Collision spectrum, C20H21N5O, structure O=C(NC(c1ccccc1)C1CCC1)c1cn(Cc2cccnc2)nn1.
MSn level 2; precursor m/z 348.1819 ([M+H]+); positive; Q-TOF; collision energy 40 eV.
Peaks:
**Strong (> 30 %)** 91.0540 [C7H7+],92.0495 [C6H6N+]
**Medium (5–30 %)** 93.0575 [C6H7N+],145.1011 [C11H13+]
**Weak (≤ 5 %)** 117.0711 [C9H9+],187.0647 [C9H7N4O+],119.0598,131.0598,133.0771
Ion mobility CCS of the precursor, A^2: 183.5
